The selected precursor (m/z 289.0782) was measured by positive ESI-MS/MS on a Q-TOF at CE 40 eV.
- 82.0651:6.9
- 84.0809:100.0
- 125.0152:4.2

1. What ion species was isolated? [M+H]+
2. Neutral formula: C12H17ClN2O2S
3. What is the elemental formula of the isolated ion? C12H18ClN2O2S+
4. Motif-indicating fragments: 125.0152 = chlorobenzyl; 84.0809 = tetrahydropyridinium (piperidine type)
5. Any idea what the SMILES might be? Cc1ccc(S(=O)(=O)NC2CCNCC2)c(Cl)c1
